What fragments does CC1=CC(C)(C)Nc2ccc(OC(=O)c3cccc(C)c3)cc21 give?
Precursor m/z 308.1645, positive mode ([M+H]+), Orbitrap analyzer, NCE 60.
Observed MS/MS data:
strong (>30%): 119.049 91.054
medium (5-30%): 109.064
weak (<5%): 190.122 107.049
